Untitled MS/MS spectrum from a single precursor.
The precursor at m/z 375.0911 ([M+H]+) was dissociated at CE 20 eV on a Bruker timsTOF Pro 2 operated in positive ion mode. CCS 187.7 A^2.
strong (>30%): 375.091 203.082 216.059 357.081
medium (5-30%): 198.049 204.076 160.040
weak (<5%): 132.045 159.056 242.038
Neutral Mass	374.0833
Precursor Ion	C19H17ClFN2O3+
Fragments	357.081 C19H15ClFN2O2+; 216.059 C10H12ClFNO+; 203.082 C11H11N2O2+; 198.049 C10H10ClFN+; 159.056 C9H7N2O+
Neutral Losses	H2O (water) to 357.081
Formula	C19H16ClFN2O3
Rdbe	12
Groups	amide; benzene ring; morpholine; aryl fluoride; aryl chloride
Smiles	O=C(Cc1noc2ccccc12)N1CCOC(c2ccc(F)c(Cl)c2)C1
